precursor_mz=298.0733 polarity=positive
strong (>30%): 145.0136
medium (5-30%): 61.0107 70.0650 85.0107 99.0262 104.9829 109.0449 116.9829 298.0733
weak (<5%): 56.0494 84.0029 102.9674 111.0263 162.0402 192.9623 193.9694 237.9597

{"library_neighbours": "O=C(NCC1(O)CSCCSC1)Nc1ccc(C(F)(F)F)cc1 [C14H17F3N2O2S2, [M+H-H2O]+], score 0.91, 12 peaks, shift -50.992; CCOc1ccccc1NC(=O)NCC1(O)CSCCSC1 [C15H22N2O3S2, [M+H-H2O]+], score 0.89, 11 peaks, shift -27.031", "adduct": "[M+H-H2O]+", "neutral_mass": "315.0763", "formula": "C14H18FNO2S2", "groups": "amide; alcohol; thioether; benzene ring; aryl fluoride", "smiles": "O=C(Cc1ccc(F)cc1)NCC1(O)CSCCSC1", "instrument": "Orbitrap ID-X", "collision_energy": "stepped or merged NCE 20/30/60"}
